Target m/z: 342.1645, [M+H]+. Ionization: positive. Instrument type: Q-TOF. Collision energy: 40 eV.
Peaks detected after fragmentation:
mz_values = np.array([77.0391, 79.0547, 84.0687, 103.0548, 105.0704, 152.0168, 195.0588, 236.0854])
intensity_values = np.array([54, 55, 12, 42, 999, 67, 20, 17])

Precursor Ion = C19H24N3OS+
Formula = C19H23N3OS
Rdbe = 10
Groups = amide, tertiary amine, benzene ring, piperazine, thiazole
Smiles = Cc1ccccc1CN1CCN(C(=O)c2csc(C3CC3)n2)CC1
